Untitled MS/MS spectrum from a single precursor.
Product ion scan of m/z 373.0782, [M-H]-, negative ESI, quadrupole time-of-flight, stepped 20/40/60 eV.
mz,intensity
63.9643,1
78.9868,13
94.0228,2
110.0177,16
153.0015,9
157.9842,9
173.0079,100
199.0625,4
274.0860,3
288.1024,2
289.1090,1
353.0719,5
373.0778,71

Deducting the [M-H]- adduct from the precursor gives 373.0782 + 1.0073 = 374.0855 Da.
Accurate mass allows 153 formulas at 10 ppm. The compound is C17H15FN4O3S (+1.6 ppm, 12 rings plus double bonds).
Fragment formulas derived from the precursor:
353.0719 C17H13N4O3S-, loss of hydrogen fluoride (FH)
199.0625 C10H7N4O-, loss of C7H7FO2S
173.0079 C7H6FO2S-, loss of C10H8N4O
153.0015 C7H5O2S-, loss of C10H9FN4O
78.9868 CH3O2S-, loss of C16H11FN4O
All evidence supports C17H15FN4O3S with the connectivity Cn1cnnc1-c1cccc(NC(=O)c2cc(S(C)(=O)=O)ccc2F)c1.
